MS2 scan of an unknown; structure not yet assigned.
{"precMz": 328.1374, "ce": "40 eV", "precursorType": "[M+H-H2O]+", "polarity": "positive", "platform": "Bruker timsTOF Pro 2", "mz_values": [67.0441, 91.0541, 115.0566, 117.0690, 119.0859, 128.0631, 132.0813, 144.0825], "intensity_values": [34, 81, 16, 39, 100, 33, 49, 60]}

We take [M+H-H2O]+, so the intact neutral weighs 328.1374 + 17.0033 = 345.1407 Da.
formula_candidates=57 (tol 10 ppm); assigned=C19H23NO3S; error=+2.4 ppm; rdbe=9
Product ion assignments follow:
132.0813 C9H10N+, loss of C10H12O2S
128.0631 C10H8+, loss of C9H14NO2S
119.0859 C9H11+, loss of C10H11NO2S
117.0690 C9H9+, loss of C10H13NO2S
91.0541 C7H7+, loss of C12H15NO2S; benzyl/tropylium
Portions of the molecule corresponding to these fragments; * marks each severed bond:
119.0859 *c1ccc(C(C)C)cc1
117.0690 *c1ccc(C(C)C)cc1
91.0541 *C(*)c1ccccc1
Final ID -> c1cc(C(C)C)ccc1S(=O)(=O)N1CC(O)CC1c1ccccc1 | C19H23NO3S
